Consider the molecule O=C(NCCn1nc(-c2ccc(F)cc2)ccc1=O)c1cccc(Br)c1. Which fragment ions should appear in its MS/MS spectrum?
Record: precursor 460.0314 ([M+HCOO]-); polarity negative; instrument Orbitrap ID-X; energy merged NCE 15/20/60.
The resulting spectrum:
- abundant, over 30%: 44.998,189.046 [C10H6FN2O-],414.026 [C19H14BrFN3O2-]
- less abundant, 5 to 30%: 197.956 [C7H5BrNO-]
- low abundance, up to 5%: 41.003 [C2HO-],78.918 [Br-],175.043
